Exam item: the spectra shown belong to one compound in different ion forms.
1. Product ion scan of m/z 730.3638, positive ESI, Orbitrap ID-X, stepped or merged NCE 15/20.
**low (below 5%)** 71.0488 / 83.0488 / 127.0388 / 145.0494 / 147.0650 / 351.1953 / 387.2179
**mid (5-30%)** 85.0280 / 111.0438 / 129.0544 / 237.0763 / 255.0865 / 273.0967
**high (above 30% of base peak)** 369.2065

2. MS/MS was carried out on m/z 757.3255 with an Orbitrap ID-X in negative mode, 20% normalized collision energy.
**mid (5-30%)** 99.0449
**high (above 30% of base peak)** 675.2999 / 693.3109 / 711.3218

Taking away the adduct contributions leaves 712.3300 from 730.3638 as [M+NH4]+; 712.3273 from 757.3255 as [M+HCOO]-.
1. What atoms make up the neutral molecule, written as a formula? C35H52O15
2. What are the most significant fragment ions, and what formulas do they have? from the [M+NH4]+ precursor, 369.2065 C23H29O4+, 255.0865 C12H15O6+, 237.0763 C12H13O5+, 129.0544 C6H9O3+, 111.0438 C6H7O2+
3. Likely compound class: Lipids and lipid-like molecules > Steroids and steroid derivatives > Steroid lactones
4. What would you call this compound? 3-{[6-Deoxy-4-O-(beta-D-glucopyranosyl)-alpha-L-mannopyranosyl]oxy}-14,16-dihydroxy-19-oxocard-20(22)-enolide
5. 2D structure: CC1OC(OC2CCC3(C=O)C(CCC4C3CCC3(C)C(C5=CC(=O)OC5)C(O)CC43O)C2)C(O)C(O)C1OC1OC(CO)C(O)C(O)C1O
